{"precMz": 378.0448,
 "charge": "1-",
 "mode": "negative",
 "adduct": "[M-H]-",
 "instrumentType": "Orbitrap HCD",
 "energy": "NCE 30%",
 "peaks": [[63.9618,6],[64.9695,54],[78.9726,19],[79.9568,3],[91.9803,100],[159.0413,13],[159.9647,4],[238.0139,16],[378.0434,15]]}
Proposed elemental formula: C15H16F3NO3S2
Any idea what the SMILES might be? N(CC(OC)c1ccsc1)S(=O)(=O)Cc1ccc(C(F)(F)F)cc1
